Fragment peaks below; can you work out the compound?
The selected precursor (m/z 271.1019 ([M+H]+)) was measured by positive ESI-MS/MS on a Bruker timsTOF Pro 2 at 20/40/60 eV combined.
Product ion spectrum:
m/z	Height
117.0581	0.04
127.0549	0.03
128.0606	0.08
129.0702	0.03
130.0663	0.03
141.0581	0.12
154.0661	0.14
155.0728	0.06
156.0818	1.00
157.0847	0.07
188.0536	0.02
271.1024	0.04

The [M+H]+ assignment implies a neutral mass of 271.1019 - 1.0073 = 270.0946 Da.
Elemental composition C14H14N4S (+2.6 ppm, RDBE 10), picked from 26 formulas within 10 ppm.
Interpretation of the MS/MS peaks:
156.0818 C11H10N+, loss of C3H5N3S
154.0661 C11H8N+, loss of C3H7N3S
141.0581 C10H7N+, loss of C4H8N3S
Annotated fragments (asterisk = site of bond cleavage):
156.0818 *Cc1cc(C)cc2cccnc12
154.0661 *Cc1cc(C)cc2cccnc12
141.0581 *c1cc(C)cc2cccnc12
Result: 6-methyl-8-{[(4-methyl-4H-1,2,4-triazol-3-yl)sulfanyl]methyl}quinoline | C14H14N4S | Cc1cc(CSc2nncn2C)c2ncccc2c1
